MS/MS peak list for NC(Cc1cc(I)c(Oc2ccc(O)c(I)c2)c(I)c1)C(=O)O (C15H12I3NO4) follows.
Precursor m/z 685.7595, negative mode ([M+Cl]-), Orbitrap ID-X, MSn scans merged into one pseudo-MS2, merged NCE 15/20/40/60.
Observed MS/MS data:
peak_list <- data.frame(mass = c(72.009, 126.905, 632.753, 649.781),
  int = c(3, 100, 2, 20))
